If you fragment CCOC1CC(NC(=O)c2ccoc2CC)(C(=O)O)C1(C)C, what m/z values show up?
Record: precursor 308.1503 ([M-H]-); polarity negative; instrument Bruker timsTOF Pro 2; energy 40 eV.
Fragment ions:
[80.0264, 8.0] [93.0346, 8.0] [94.0655, 3.6] [95.0510, 100.0] [107.0376, 8.2] [108.0215, 6.8] [108.0455, 4.0] [120.0448, 35.7]
[121.0529, 15.4] [122.0607, 82.4] [123.0448, 7.8] [136.0761, 25.6] [138.0548, 8.0] [148.0407, 18.0] [149.0476, 39.2] [164.0713, 49.1]
[174.0929, 3.2] [190.1230, 3.6] [203.0955, 3.1] [208.0620, 7.1]
CCS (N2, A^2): 178.5
